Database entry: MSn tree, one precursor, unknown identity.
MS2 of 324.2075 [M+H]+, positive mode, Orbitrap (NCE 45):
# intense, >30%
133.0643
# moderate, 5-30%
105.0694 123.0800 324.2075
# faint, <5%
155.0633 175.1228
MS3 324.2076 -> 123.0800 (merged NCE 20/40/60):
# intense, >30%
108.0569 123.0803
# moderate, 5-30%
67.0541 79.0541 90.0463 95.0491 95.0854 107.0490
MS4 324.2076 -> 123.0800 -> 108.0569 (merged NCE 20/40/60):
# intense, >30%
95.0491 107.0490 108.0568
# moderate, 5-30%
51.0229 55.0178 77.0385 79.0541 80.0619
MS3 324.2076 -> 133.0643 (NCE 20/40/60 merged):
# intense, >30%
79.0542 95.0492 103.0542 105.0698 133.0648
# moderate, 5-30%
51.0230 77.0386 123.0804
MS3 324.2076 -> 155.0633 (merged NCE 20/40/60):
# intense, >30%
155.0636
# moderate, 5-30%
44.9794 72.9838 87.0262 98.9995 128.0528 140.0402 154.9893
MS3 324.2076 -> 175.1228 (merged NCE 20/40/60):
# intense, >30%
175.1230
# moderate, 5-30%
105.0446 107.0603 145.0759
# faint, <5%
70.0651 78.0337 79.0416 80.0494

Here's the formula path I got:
C20H26N3O+ -(C11H17N3)-> C9H9O+
C20H26N3O+ -(C9H11NO)-> C11H15N2+
1. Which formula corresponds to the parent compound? C20H25N3O
2. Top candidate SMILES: Cc1ccc(C)c(C(=O)NCC2CCN(c3ccncc3)CC2)c1
